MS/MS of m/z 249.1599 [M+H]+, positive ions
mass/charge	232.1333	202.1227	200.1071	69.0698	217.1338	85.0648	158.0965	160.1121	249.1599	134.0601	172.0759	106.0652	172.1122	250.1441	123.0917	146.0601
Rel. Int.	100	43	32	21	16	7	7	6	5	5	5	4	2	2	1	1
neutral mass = 248.1525
candidate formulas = C14H20N2O2 (+0.6 ppm), C7H20N8S (-2.2 ppm), C11H21FN2O3 (-4.0 ppm), C9H21ClN6 (+4.0 ppm)
formula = C14H20N2O2
groups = amide; methoxy; primary amine; benzene ring
smiles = COC1(CC(=O)Nc2cccc(CN)c2)CCC1
instrument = Orbitrap ID-X
collision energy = NCE 15%
